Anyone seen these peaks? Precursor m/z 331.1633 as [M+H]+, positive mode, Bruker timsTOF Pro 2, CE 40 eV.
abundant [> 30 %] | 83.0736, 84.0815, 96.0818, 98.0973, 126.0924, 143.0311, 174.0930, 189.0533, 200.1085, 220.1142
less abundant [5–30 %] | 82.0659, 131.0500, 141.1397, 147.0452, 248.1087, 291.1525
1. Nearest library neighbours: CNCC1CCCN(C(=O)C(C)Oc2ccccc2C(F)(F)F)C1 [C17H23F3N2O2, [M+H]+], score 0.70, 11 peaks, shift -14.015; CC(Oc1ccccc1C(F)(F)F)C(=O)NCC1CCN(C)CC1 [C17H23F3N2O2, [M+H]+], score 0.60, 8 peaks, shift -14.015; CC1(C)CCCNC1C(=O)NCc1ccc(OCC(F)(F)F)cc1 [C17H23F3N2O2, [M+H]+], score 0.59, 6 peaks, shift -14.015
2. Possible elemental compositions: C11H27FN4O2S2 (+0.2 ppm), C12H27ClN2O6 (+0.8 ppm), C16H21F3N2O2 (+1.5 ppm); 45 CHNOPSFCl formulas within 10 ppm
3. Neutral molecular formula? C16H21F3N2O2
4. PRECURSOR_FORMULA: C16H22F3N2O2+
5. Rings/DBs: 6
6. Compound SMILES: CNCC1CCN(C(=O)C(C)Oc2ccccc2C(F)(F)F)C1
